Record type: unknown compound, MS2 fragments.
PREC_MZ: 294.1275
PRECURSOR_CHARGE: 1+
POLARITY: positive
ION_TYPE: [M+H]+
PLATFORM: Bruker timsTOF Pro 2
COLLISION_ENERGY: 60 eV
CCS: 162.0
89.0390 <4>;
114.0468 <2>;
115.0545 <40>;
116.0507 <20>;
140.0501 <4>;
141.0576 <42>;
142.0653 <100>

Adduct [M+H]+ -> M = 294.1275 - 1.0073 = 293.1202 Da
28 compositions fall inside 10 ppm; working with C14H19N3O2S (+1.5 ppm; RDBE 7).
Product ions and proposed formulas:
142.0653 C10H8N+, loss of C4H12N2O2S
141.0576 C10H7N+, loss of C4H13N2O2S
140.0501 C10H6N+, loss of C4H14N2O2S
Proposed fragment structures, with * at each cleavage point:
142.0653 *Cc1cccc2cccnc12
141.0576 *Cc1cccc2cccnc12
140.0501 *Cc1cccc2cccnc12
The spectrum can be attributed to N,N-dimethyl-2-{[(quinolin-8-yl)methyl]amino}ethane-1-sulfonamide, C14H19N3O2S, CN(C)S(=O)(=O)CCNCc1cccc2cccnc12.
